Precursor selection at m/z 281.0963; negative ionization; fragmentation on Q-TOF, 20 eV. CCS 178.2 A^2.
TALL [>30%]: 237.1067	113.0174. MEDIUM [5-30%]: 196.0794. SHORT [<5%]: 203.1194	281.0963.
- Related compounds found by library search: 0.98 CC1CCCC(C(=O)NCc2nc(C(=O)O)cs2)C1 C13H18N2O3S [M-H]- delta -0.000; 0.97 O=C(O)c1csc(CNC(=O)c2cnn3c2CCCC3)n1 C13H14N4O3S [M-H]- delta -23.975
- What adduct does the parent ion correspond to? [M-H]-
- Theoretical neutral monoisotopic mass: 282.1038
- Which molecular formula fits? C13H18N2O3S
- Mass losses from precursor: CO2 (carbon dioxide) to 237.1067
- Functional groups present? carboxylic acid; amide; thiazole
- Resolved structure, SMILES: N(Cc1nc(C(=O)O)cs1)C(=O)C1C(C)(C)C1(C)C
- What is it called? 2-{[(2,2,3,3-tetramethylcyclopropyl)formamido]methyl}-1,3-thiazole-4-carboxylic acid
